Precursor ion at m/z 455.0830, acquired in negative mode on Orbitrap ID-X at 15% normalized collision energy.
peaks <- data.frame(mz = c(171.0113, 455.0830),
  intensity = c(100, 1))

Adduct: [M-H]-
Candidate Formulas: C32H12N2O2 (+0.9 ppm), C23H21ClN2O4S (-1.7 ppm), C23H24Cl2F2OS (+2.1 ppm), C16H23ClF5O5P (+2.4 ppm); 190 CHNOPSFCl formulas within 5 ppm
Formula: C23H21ClN2O4S
Groups: amide; methoxy; aniline nitrogen; sulfonamide; benzene ring; aryl chloride
Smiles: COc1ccc(S(=O)(=O)N2CCCc3cc(NC(=O)c4ccccc4Cl)ccc32)cc1
